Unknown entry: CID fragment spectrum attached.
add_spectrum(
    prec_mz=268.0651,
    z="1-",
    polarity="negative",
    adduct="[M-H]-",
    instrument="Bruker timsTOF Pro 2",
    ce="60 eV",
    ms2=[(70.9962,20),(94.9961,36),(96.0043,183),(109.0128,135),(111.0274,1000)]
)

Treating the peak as [M-H]- leaves a neutral of 268.0651 + 1.0073 = 269.0724 Da.
Mass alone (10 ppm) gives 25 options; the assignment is C12H15NO4S, error +0.7 ppm, RDBE 6.
Product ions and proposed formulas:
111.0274 C6H7S-, loss of C6H7NO4
109.0128 C6H5S-, loss of C6H9NO4
96.0043 C5H4S-, loss of C7H10NO4
94.9961 C5H3S-, loss of C7H11NO4
Annotated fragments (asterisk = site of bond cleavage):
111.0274 *c1cc(C)sc1C
109.0128 *c1cc(C)sc1C
What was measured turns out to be Cc1cc(C(=O)N2CCOCC2C(=O)O)c(C)s1, i.e. C12H15NO4S.
